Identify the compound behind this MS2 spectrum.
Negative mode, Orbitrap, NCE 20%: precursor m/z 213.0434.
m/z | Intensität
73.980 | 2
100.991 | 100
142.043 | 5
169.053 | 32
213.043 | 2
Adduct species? [M-H]-
State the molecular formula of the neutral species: C9H11ClN2O2
What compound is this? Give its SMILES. C1CCC(n2ncc(Cl)c2C(=O)O)C1
